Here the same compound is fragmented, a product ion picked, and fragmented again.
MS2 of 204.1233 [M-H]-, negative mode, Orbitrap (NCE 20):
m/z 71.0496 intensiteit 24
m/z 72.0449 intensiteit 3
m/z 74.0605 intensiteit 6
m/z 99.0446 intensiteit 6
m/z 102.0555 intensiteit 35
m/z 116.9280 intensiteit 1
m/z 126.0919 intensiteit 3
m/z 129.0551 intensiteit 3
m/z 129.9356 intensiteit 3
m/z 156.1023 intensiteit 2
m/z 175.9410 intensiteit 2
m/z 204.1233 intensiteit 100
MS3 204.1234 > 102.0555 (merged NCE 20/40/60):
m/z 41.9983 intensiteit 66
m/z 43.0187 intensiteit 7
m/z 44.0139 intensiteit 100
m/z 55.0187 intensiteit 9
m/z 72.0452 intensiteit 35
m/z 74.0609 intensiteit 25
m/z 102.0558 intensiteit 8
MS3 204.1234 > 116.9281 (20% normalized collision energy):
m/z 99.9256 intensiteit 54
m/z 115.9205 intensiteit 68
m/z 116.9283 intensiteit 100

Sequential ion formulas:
C9H18NO4- -(C5H10O2)-> C4H8NO2-
- Formula: C9H19NO4
- Structural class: Fatty Acyls / Fatty amides
- Compound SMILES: CC(C)(CO)C(O)C(=O)NCCCO
